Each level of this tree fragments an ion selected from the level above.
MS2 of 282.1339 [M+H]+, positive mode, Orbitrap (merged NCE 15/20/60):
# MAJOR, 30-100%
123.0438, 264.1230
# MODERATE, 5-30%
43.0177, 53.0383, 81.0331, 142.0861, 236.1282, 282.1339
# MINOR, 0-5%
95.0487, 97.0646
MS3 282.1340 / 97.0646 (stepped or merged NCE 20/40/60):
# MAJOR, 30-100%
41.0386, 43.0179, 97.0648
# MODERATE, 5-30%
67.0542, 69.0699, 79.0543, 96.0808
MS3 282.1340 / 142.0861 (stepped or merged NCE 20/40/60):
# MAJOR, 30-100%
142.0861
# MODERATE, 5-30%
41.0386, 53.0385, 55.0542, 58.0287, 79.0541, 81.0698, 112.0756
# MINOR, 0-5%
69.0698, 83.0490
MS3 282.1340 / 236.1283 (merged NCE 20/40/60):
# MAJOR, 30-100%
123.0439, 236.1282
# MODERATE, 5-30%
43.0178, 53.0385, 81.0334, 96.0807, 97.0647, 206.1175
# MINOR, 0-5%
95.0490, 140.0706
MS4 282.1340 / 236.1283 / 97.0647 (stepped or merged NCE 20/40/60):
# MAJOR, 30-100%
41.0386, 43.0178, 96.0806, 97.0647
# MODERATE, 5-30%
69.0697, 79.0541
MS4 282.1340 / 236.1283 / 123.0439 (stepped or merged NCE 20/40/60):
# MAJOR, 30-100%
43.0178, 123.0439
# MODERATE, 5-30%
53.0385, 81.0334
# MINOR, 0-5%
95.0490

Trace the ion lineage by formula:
C14H20NO5+, minus C8H11NO4 gives C6H9O+
C14H20NO5+, minus C7H8O3 gives C7H12NO2+
C14H20NO5+, minus CH2O2 gives C13H18NO3+, minus C7H9NO2 gives C6H9O+
C14H20NO5+, minus CH2O2 gives C13H18NO3+, minus C6H11NO gives C7H7O2+
FORMULA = C14H19NO5
SMILES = Cc1cc(C(=O)NCC2(C(=O)O)CCOCC2)c(C)o1
